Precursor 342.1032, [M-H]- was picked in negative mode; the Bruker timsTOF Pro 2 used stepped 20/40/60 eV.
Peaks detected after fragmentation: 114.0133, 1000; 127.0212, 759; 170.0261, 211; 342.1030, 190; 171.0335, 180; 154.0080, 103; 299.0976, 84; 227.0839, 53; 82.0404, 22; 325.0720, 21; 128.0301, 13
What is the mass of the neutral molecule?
343.1103
What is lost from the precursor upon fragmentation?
CHNO (isocyanic acid) to 299.0976
State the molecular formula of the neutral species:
C16H17N5O2S
In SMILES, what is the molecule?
Cc1nnc(SC(C)c2ncc(-c3ccccc3)o2)n1CC(N)=O
